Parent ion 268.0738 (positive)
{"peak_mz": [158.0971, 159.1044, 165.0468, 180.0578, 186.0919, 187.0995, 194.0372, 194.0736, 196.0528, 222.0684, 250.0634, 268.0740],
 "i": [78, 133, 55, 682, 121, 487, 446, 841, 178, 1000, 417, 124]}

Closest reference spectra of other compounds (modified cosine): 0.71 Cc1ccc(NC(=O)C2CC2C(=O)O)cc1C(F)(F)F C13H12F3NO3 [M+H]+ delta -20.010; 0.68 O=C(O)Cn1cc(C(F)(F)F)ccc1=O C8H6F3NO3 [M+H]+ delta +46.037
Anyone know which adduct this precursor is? [M+H]+
Formula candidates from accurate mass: C13H14ClNO3 (+1.1 ppm), C8H15Cl2N5O (+4.3 ppm), C7H14F4NO3P (+6.7 ppm); 27 CHNOPSFCl formulas within 10 ppm
State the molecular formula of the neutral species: C13H14ClNO3
Product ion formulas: 250.0634 C13H13ClNO2+, 222.0684 C12H13ClNO+, 196.0528 C10H11ClNO+, 194.0736 C11H13ClN+, 194.0372 C10H9ClNO+, 187.0995 C12H13NO+, 180.0578 C10H11ClN+, 159.1044 C11H13N+
Structure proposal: Cc1ccc(N(C)C(=O)C2CC2C(=O)O)cc1Cl
MS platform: Bruker timsTOF Pro 2
Collision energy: 20 eV
CCS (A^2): 160.4
